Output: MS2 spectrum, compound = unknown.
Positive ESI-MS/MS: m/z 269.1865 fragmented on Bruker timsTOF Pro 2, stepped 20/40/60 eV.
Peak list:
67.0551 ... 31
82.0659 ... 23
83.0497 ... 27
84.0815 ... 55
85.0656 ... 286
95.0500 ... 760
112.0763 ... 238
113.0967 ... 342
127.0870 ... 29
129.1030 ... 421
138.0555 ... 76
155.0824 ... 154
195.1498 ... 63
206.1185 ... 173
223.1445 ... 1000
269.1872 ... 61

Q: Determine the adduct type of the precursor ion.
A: [M+H]+
Q: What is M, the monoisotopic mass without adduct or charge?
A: 268.1787
Q: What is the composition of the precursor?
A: C14H25N2O3+
Q: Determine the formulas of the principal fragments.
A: 223.1445 C12H19N2O2+; 129.1030 C6H13N2O+; 113.0967 C7H13O+; 95.0500 C6H7O+; 85.0656 C5H9O+
Q: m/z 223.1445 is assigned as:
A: C12H19N2O2+
Q: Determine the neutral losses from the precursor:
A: C2H6O (ethanol) to 223.1445
Q: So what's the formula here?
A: C14H24N2O3
Q: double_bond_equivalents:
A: 4
Q: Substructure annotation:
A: amide, pyrrolidine
Q: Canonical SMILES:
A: CCOC1(C(=O)N2CC(C)C(C(N)=O)C2)CCCC1
